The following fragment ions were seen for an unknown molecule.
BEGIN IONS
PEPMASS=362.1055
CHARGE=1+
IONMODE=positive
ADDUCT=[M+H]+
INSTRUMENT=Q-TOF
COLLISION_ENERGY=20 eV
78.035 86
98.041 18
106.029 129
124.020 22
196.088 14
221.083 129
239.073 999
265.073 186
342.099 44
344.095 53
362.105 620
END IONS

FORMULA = C19H12FN5O2
SMILES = c1(NC(=O)c2ccccn2)ccccc1-c1noc(-c2ncccc2F)n1
